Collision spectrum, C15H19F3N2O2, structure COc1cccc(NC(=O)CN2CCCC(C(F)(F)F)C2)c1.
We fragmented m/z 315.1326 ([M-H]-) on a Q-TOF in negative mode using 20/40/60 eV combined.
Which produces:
106.0660; 0.05 <C7H8N-> | 107.0376; 0.18 <C6H5NO-> | 122.0609; 0.13 <C7H8NO-> | 122.0635; 0.02 | 134.0247; 0.35 <C7H4NO2-> | 255.1168; 0.04 | 295.1269; 1.00 <C15H17F2N2O2-> | 315.1329; 0.75 <C15H18F3N2O2->
